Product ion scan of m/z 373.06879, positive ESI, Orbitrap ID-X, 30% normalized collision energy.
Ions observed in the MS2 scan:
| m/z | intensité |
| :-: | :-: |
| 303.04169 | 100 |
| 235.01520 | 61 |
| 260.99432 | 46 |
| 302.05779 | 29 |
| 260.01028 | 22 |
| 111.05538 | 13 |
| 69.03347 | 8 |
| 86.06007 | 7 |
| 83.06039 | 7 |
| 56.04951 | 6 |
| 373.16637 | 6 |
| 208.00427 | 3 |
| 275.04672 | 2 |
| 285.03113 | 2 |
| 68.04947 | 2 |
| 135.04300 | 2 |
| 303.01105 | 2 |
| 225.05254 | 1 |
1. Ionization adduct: [M+H]+
2. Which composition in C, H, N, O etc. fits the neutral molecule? C13H11F3N6O2S
3. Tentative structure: O=C(CCCn1cnnn1)Nc1nc2ccc(OC(F)(F)F)cc2s1
